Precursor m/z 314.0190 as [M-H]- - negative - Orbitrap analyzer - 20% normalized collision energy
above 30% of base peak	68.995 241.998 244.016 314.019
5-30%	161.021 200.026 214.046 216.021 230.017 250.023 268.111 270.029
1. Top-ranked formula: C14H9ClF3NO2
2. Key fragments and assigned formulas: 270.029 C13H8ClF3N-; 250.023 C13H7ClF2N-; 244.016 C13H7ClNO2-; 241.998 C11H4ClF3N-; 230.017 C13H6ClFN-; 214.046 C13H6F2N-; 200.026 C12H7ClN-; 68.995 CF3-
3. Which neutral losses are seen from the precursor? CO2 (carbon dioxide) to 270.029
4. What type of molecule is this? Organoheterocyclic compounds / Benzoxazines
5. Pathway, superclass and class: Alkaloids / Tryptophan alkaloids
6. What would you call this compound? efavirenz
7. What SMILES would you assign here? O=C1Nc2ccc(Cl)cc2C(C#CC2CC2)(C(F)(F)F)O1
